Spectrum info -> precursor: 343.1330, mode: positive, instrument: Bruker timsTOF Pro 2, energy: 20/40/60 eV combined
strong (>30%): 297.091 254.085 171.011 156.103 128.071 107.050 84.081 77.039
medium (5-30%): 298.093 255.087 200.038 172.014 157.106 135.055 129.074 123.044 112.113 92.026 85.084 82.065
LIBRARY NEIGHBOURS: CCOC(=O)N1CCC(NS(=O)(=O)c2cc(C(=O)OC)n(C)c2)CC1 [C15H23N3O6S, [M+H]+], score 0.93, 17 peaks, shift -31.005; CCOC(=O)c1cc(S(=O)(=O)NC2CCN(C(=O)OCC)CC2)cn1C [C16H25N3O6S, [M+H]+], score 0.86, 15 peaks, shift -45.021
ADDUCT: [M+H]+
FORMULA: C15H22N2O5S
PRECURSOR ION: C15H23N2O5S+
FRAGMENTS: 297.091 C13H17N2O4S+, 171.011 C7H7O3S+, 156.103 C8H14NO2+, 128.071 C6H10NO2+, 84.081 C5H10N+
DIAGNOSTIC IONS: 84.081 = tetrahydropyridinium (piperidine type), 77.039 = phenyl
SMILES: CCOC(=O)N1CCC(NS(=O)(=O)c2ccc(OC)cc2)CC1
